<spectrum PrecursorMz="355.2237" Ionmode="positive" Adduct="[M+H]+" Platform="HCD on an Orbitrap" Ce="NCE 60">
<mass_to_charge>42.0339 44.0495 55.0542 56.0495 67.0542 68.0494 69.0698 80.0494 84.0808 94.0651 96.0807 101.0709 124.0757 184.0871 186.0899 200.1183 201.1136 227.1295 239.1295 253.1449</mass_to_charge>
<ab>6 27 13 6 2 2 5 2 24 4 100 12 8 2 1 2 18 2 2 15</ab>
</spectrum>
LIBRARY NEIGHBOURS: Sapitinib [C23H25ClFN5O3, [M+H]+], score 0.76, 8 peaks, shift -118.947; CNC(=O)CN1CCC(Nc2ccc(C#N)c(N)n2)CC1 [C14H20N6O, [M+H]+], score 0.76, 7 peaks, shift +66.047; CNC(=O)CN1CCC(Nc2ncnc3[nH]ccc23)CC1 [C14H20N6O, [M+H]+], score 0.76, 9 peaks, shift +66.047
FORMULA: C19H26N6O
FRAGMENTS: 253.1449 C15H17N4+; 201.1136 C11H13N4+; 124.0757 C7H10NO+; 101.0709 C4H9N2O+; 96.0807 C6H10N+; 84.0808 C5H10N+; 55.0542 C4H7+; 44.0495 C2H6N+
SMILES: CCc1cc(NC2CCN(CC(=O)NC)CC2)nc(-c2ccncc2)n1
